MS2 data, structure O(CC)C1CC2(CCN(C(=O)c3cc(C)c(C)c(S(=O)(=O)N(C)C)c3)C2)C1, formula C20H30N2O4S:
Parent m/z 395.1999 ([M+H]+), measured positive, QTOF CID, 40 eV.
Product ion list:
[242.067,0.08] [241.145,0.06] [240.139,0.07] [C16H18NO+] [240.069,1.00] [C11H14NO3S+] [214.123,0.31] [C14H16NO+] [199.100,0.07] [197.027,0.21] [C9H9O3S+] [195.012,0.18] [C9H7O3S+] [186.128,0.08] [C13H16N+] [177.091,0.06] [167.016,0.06] [C8H7O2S+] [133.065,0.22] [C9H9O+] [131.049,0.12] [C9H7O+] [93.070,0.06] [C7H9+]
Collision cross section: 204.6
